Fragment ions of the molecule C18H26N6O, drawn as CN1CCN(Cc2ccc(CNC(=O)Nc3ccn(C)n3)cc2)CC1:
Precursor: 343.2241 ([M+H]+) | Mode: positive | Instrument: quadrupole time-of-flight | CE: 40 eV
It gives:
msms = [(77.0382,43,"C6H5+"),(91.0543,98,"C7H7+"),(93.0701,310,"C7H9+"),(98.0715,238,"C4H8N3+"),(99.0921,38,"C5H11N2+"),(105.0698,24,"C8H9+"),(111.0922,44,"C6H11N2+"),(112.0995,22,"C6H12N2+"),(117.0698,24,"C9H9+"),(118.0654,52,"C8H8N+"),(119.0732,184,"C8H9N+"),(120.0812,999,"C8H10N+"),(124.0510,442,"C5H6N3O+"),(144.0813,31,"C10H10N+"),(146.0600,64,"C9H8NO+"),(203.1527,22,"C13H19N2+"),(225.1142,56,"C13H13N4+"),(243.1240,67,"C13H15N4O+")]
